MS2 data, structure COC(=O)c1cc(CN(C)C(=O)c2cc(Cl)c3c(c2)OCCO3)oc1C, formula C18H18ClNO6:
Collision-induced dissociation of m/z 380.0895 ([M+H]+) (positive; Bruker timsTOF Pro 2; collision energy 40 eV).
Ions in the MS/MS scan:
mz,intensity,formula
93.0340,4,C6H5O+
121.0289,100,C7H5O2+
136.0525,2,
153.0551,86,C8H9O3+
169.0058,3,C8H6ClO2+
171.0212,6,C8H8ClO2+
183.0212,2,C9H8ClO2+
197.0005,61,C9H6ClO3+
228.0424,6,C10H11ClNO3+
Collision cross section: 189.7
